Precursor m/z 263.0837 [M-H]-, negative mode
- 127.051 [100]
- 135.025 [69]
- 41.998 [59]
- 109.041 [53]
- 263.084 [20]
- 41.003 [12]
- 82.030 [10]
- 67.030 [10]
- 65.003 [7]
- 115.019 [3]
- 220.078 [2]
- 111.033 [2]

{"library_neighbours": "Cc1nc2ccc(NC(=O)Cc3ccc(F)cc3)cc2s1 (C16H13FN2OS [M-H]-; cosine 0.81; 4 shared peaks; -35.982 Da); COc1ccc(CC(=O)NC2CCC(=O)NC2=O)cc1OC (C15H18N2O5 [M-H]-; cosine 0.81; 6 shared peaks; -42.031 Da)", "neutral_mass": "264.0910", "candidate_formulas": "C13H13FN2O3 (-0.2 ppm), C9H12N8S (+1.6 ppm), C9H17F4O2P (+2.8 ppm), C7H14FN6O2P (+3.7 ppm); 15 CHNOPSFCl formulas within 5 ppm", "formula": "C13H13FN2O3", "smiles": "C1CC(=O)NC(=O)C1NC(=O)Cc1ccc(F)cc1", "instrument": "Orbitrap ID-X, MSn scans merged into one pseudo-MS2", "collision_energy": "stepped or merged NCE 15/20/30/40/60"}
